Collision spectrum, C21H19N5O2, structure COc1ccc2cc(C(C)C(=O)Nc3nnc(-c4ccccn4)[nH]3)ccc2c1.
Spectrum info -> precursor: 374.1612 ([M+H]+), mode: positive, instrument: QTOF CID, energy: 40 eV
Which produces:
Large (>30%): 162.0778 185.0966. Medium (5-30%): 107.0604 153.0700 154.0779 170.0730 188.0570. Small (<5%): 155.0853.
